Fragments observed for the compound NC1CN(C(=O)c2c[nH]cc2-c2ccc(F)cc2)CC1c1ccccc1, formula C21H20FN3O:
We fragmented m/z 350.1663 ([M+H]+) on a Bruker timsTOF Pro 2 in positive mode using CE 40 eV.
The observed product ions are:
129.0707	106
133.0454	62
146.0975	266
160.0568	191
163.1240	96
188.0515	999
Collision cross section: 185.1
